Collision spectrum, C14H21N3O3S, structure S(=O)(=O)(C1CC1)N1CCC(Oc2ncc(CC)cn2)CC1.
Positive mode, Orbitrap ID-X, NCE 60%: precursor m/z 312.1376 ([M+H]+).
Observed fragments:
ions = [(41.0384, 18, "C3H5+"), (55.0539, 17, "C4H7+"), (68.0491, 3, "C4H6N+"), (80.0490, 4, "C5H6N+"), (82.0647, 10, "C5H8N+"), (83.0725, 5, "C5H9N+"), (84.0803, 12, "C5H10N+"), (96.0803, 4), (105.0000, 21, "C3H5O2S+"), (124.1116, 4), (125.0704, 100, "C6H9N2O+"), (134.0266, 30, "C4H8NO2S+")]
